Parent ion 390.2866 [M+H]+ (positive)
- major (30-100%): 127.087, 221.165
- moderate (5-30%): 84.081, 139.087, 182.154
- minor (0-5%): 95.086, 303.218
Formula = C21H35N5O2
Fragments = 303.218 C17H27N4O+, 221.165 C13H21N2O+, 182.154 C11H20NO+, 139.087 C7H11N2O+, 127.087 C6H11N2O+, 95.086 C7H11+, 84.081 C5H10N+
Neutral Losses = C4H9NO (morpholine) to 303.218
Smiles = Cc1nccn1CC1CCCN1C(=O)NCC1(N2CCOCC2)CCCCC1
Name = 2-[(2-methyl-1H-imidazol-1-yl)methyl]-N-{[1-(morpholin-4-yl)cyclohexyl]methyl}pyrrolidine-1-carboxamide
Instrument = Bruker timsTOF Pro 2
Collision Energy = 40 eV
Ccs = 188.6
